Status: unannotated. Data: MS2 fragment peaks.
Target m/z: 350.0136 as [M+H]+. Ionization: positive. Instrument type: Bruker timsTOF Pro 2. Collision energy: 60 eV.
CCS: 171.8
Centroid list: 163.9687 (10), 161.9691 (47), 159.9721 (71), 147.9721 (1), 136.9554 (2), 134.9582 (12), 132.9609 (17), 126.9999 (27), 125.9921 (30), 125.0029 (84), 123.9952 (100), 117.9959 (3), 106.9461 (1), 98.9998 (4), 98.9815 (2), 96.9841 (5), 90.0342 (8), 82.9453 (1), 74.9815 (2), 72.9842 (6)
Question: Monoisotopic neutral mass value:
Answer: 349.0055
Question: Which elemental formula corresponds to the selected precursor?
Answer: C12H14Cl2N3O3S+
Question: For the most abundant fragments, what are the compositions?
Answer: 159.9721 C6H4Cl2N+; 123.9952 C6H3ClN+; 117.9959 C3H4NO2S+; 96.9841 C5H2Cl+; 90.0342 C6H4N+
Question: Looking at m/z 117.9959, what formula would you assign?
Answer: C3H4NO2S+
Question: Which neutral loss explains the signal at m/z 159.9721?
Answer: C6H10N2O3S
Question: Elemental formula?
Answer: C12H13Cl2N3O3S
Question: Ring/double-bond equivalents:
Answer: 7
Question: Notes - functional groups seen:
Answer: sulfonamide, pyridine, aryl chloride
Question: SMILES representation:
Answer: Cc1noc(C)c1S(=O)(=O)N(C)Cc1ncc(Cl)cc1Cl
